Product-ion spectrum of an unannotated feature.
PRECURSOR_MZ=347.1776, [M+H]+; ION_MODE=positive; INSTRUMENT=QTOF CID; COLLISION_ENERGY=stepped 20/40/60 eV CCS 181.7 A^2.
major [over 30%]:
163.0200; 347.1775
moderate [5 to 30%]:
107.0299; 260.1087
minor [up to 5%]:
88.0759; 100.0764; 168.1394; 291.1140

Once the [M+H]+ adduct is accounted for, M = 347.1776 - 1.0073 = 346.1703 Da.
56 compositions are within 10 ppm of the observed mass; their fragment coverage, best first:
C19H23FN2O3 +3.0 ppm, 81%
C13H24FN6O2P +6.0 ppm, 38%
C22H22N2O2 +6.3 ppm, 22%
Taking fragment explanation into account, C19H23FN2O3 ranks highest (+3.0 ppm; RDBE 9).
So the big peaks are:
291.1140 C15H16FN2O3+, loss of C4H8
260.1087 C15H15FNO2+, loss of morpholine (C4H9NO)
163.0200 C9H4FO2+, loss of C10H20N2O
107.0299 C7H4F+, loss of C12H20N2O3
100.0764 C5H10NO+, loss of C14H14FNO2; methylene-morpholinium
88.0759 C4H10NO+, loss of C15H14FNO2
Candidate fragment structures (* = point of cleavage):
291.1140 *C(CN(*)C(=O)c1cc2cccc(F)c2o1)N1CCOCC1
260.1087 *C1CN(C(=O)c2cc3cccc(F)c3o2)CC1CC
163.0200 *C(=O)c1cc2cccc(F)c2o1
100.0764 *C(*)N1CCOCC1
Identified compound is 4-[4-ethyl-1-(7-fluoro-1-benzofuran-2-carbonyl)pyrrolidin-3-yl]morpholine; C19H23FN2O3; CCC1CN(C(=O)c2cc3cccc(F)c3o2)CC1N1CCOCC1
Closely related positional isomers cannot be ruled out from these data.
